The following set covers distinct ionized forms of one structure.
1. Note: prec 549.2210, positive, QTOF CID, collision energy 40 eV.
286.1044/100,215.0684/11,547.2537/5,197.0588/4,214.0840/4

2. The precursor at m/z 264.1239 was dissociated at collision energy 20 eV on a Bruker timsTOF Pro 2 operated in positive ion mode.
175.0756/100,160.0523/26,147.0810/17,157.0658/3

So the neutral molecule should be 263.1159 from 549.2210 as [2M+Na]+; 263.1166 from 264.1239 as [M+H]+.
{"formula": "C14H17NO4", "fragments": "from the [2M+Na]+ precursor, 286.1044 C14H17NNaO4+; 214.0840 C11H13NNaO2+; 197.0588 C13H9O2+", "smiles": "COc1ccccc1C1CC1C(=O)NC(C)C(=O)O"}
